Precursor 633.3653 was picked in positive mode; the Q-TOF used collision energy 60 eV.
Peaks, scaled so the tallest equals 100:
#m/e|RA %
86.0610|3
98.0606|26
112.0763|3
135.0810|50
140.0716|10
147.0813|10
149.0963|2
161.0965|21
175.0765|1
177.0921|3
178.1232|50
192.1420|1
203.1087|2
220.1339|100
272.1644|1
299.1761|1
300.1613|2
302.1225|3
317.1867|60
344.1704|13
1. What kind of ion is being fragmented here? [2M+H]+
2. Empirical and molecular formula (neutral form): C18H24N2O3
3. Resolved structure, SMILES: COc1ccc2c(c1)N(C(=O)CC1CCCC(=O)N1)CCCC2
4. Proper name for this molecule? 6-[2-(8-methoxy-2,3,4,5-tetrahydro-1H-1-benzazepin-1-yl)-2-oxoethyl]piperidin-2-one
